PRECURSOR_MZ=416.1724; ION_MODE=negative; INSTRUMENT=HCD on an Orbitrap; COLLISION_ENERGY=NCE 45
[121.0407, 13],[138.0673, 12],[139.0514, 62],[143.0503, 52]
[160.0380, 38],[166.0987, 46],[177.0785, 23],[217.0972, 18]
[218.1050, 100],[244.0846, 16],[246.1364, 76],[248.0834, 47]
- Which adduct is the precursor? [M-H]-
- Anyone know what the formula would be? C23H23N5O3
- Ring/double-bond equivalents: 15
- Which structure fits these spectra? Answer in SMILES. CCOc1ccc2ccccc2c1C(=O)Nc1cc(C)nn1-c1nc(=O)cc(CC)[nH]1
